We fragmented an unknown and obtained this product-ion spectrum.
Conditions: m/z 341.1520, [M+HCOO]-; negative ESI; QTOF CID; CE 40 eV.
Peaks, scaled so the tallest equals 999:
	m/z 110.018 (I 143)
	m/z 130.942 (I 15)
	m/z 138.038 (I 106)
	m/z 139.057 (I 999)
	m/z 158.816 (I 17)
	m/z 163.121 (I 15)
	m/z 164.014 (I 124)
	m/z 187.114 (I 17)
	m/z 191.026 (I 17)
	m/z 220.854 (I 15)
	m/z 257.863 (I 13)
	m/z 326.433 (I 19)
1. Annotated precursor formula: C16H22FN2O5-
2. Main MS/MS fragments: 139.057 C8H8FO-; 138.038 C7H5FNO-; 110.018 C6H3FO-
3. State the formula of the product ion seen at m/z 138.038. C7H5FNO-
4. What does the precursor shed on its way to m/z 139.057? C8H14N2O4
5. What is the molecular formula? C15H21FN2O3
6. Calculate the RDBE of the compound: 6
7. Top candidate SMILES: CCOc1ccc(CNC(=O)NCC2CCOC2)cc1F
